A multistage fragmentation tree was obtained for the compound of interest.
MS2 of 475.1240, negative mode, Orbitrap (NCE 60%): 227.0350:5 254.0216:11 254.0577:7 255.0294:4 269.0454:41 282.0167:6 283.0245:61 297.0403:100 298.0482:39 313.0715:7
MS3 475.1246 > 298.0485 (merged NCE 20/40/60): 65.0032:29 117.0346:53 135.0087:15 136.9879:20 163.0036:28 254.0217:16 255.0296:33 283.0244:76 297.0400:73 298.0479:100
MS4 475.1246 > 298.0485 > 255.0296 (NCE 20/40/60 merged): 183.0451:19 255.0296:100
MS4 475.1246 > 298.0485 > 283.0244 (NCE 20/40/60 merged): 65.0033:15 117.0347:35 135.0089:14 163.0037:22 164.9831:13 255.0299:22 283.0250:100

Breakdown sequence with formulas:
C23H23O11- -(C7H13O5)-> C16H10O6- -(C2H3O)-> C14H7O5-
C23H23O11- -(C7H13O5)-> C16H10O6- -(CH3)-> C15H7O6-
Adduct	[M-H]-
Formula	C23H24O11
Class	Phenylpropanoids and polyketides > Flavonoids
Np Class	Shikimates and Phenylpropanoids / Flavonoids
Smiles	COc1ccc(-c2cc(=O)c3c(O)c(OC)c(OC4OC(CO)C(O)C(O)C4O)cc3o2)cc1
Name	linaroside
